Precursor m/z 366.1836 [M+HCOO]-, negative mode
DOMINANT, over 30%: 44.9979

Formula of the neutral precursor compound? C17H24FN3O2
Elucidated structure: O=C(NCc1ccc(F)cc1)NCC1(N2CCOCC2)CCC1
Instrument: Orbitrap ID-X
Collision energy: NCE 60%
